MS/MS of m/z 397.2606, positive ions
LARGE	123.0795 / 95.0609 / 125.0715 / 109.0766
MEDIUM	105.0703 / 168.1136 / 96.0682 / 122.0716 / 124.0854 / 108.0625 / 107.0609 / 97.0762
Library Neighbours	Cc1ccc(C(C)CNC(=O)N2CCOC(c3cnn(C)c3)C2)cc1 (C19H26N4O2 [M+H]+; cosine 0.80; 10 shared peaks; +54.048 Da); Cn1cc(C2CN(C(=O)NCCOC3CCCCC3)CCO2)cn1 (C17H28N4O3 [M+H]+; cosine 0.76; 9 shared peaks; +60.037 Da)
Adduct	[M+H]+
Candidate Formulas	C20H41FO2S2 (+0.3 ppm), C23H32N4O2 (+2.0 ppm), C18H33ClN8 (+4.2 ppm), C18H38FN2O4P (-5.0 ppm), C19H28N10 (+8.8 ppm); 43 CHNOPSFCl formulas within 10 ppm
Formula	C23H32N4O2
Fragments	168.1136 C8H14N3O+; 125.0715 C6H9N2O+; 122.0716 C6H8N3+; 109.0766 C6H9N2+; 107.0609 C6H7N2+; 105.0703 C8H9+; 97.0762 C5H9N2+; 95.0609 C5H7N2+
Groups	urea; benzene ring; morpholine; pyrazole
Name	N-[2-(4-cyclohexylphenyl)ethyl]-2-(1-methyl-1H-pyrazol-4-yl)morpholine-4-carboxamide
Smiles	Cn1cc(C2CN(C(=O)NCCc3ccc(C4CCCCC4)cc3)CCO2)cn1
Instrument	Bruker timsTOF Pro 2
Collision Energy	60 eV
Ccs	194.8
